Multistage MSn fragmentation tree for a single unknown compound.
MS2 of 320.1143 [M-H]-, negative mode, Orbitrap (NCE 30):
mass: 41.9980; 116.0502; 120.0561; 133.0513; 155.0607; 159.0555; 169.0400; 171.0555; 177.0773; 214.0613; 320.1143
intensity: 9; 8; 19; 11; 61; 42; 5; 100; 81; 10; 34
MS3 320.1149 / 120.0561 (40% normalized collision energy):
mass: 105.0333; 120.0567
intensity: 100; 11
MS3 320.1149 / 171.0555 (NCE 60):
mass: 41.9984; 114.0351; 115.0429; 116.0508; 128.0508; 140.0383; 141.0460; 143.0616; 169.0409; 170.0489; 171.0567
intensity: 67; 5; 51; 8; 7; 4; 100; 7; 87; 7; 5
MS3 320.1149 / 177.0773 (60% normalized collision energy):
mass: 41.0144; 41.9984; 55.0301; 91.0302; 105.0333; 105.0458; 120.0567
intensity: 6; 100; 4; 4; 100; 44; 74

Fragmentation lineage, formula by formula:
C17H14N5O2-, minus C11H8N2O2 gives C6H6N3-
C17H14N5O2-, minus C7H7N3O gives C10H7N2O-
C17H14N5O2-, minus C9H5NO gives C8H9N4O-
So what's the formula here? C17H15N5O2. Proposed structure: Cn1cccc1-c1noc(CNC(=O)c2ccc3[nH]ccc3c2)n1.
